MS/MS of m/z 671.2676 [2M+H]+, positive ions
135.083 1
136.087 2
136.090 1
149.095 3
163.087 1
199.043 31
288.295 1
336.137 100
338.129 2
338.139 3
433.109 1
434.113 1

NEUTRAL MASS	335.1304
FORMULA	C16H21N3O3S
GROUPS	sulfonamide; benzene ring; pyrazole
SMILES	CCOc1ccc(S(=O)(=O)N2Cc3c[nH]nc3C(C)C2)cc1C
NAME	5-(4-ethoxy-3-methylbenzenesulfonyl)-7-methyl-2H,4H,5H,6H,7H-pyrazolo[4,3-c]pyridine
INSTRUMENT	Bruker timsTOF Pro 2
COLLISION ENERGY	40 eV
CCS	271.6
